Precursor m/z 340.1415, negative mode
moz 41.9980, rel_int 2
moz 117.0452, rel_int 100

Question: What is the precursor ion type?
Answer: [M-H]-
Question: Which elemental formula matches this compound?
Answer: C17H19N5O3
Question: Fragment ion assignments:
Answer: 117.0452 C7H5N2-
Question: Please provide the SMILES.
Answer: COC(=O)C(C)(Cn1cnc2ccccc21)NC(=O)Cn1cccn1
Question: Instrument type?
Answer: Orbitrap ID-X
Question: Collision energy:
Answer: NCE 60
